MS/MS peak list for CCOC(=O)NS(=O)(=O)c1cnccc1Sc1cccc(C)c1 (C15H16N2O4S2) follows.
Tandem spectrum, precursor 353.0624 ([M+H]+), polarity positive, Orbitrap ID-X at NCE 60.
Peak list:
200.053; 1.00 | 216.048; 0.03 | 281.042; 0.05 | 307.021; 0.15
